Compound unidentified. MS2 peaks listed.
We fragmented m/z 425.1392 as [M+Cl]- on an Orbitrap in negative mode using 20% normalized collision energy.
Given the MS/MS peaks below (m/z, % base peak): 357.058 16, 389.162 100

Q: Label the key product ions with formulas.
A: 389.162 C22H21N4O3-
Q: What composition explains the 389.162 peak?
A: C22H21N4O3-
Q: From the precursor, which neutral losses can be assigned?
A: ClH (hydrogen chloride) to 389.162
Q: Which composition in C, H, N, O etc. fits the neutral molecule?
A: C22H22N4O3
Q: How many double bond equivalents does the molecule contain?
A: 14
Q: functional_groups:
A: amide, benzene ring, morpholine, pyrazole
Q: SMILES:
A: Cc1c(NC(=O)c2cnn(-c3ccccc3)c2)cccc1C(=O)N1CCOCC1
